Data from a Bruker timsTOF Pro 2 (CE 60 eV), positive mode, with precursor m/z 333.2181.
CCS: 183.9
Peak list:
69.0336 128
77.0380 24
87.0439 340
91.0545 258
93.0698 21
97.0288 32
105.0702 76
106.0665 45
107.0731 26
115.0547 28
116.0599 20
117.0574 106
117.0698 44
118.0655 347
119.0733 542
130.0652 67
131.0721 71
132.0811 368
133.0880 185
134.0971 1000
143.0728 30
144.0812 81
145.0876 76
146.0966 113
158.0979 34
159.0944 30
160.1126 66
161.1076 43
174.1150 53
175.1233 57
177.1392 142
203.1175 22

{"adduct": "[M+H]+", "neutral_mass": "332.2100", "formula": "C19H28N2O3", "smiles": "Cc1cccc(N2CCN(C(=O)C3(OC(C)C)CCOC3)CC2)c1"}
